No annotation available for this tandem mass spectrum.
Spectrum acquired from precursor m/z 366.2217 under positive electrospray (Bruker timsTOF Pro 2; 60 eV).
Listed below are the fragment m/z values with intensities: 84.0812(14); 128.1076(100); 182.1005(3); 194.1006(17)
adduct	[M+H]+
formula	C19H31N3O2S
smiles	CC(C)(C(=O)NCCc1nc(C2CCCCC2)cs1)N1CCOCC1
